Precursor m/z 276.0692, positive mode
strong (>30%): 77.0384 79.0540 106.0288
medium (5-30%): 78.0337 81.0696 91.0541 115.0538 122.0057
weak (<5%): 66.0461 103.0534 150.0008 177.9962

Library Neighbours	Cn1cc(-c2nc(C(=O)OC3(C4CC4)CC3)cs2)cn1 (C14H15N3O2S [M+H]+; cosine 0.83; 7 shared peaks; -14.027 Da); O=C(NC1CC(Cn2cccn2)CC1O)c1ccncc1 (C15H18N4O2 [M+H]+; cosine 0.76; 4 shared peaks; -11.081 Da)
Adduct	[M+H]+
Neutral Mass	275.0616
Formula	C14H13NO3S
Fragments	122.0057 C6H4NS+; 81.0696 C6H9+; 79.0540 C6H7+; 77.0384 C6H5+; 66.0461 C5H6+
Rdbe	9
Groups	ester; furan; thiazole
Smiles	O=C(OC1(C2CC2)CC1)c1csc(-c2ccco2)n1
Name	[1,1'-bi(cyclopropane)]-1-yl 2-(furan-2-yl)-1,3-thiazole-4-carboxylate
Instrument	Bruker timsTOF Pro 2
Collision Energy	60 eV
Ccs	162.6
